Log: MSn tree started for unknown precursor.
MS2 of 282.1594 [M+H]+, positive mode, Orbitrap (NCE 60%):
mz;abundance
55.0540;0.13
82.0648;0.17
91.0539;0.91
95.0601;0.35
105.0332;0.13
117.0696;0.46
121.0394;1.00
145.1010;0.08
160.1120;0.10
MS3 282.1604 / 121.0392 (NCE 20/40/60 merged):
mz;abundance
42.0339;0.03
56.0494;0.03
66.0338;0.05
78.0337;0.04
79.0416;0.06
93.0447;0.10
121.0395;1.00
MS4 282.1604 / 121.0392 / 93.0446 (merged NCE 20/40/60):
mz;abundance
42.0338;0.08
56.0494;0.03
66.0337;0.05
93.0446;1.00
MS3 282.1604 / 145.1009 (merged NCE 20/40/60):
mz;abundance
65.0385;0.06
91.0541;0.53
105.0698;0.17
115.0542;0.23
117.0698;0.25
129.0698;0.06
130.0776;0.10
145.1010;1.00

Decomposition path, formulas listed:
C17H20N3O+, minus C11H15N gives C6H5N2O+, minus CO gives C5H5N2+
C17H20N3O+, minus C6H7N3O gives C11H13+
formula: C17H19N3O
smiles: O=C(Nc1ccncc1)N1CCCCC1c1ccccc1
